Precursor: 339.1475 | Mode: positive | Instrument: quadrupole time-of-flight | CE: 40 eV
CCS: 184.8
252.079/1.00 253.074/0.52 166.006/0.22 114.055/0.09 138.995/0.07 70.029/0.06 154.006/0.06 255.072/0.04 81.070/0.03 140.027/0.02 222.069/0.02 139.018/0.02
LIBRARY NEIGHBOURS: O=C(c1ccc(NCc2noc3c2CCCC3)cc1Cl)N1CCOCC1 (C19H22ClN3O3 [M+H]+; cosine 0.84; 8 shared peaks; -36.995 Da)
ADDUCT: [M+H]+
FORMULA: C17H23ClN2O3
PRECURSOR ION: C17H24ClN2O3+
FRAGMENTS: 253.074 C12H14ClN2O2+; 252.079 C13H15ClNO2+; 166.006 C8H5ClNO+; 154.006 C7H5ClNO+; 138.995 C7H4ClO+; 114.055 C5H8NO2+; 81.070 C6H9+; 70.029 C3H4NO+
SMILES: O=C(c1ccc(NCCC2CCCO2)cc1Cl)N1CCOCC1
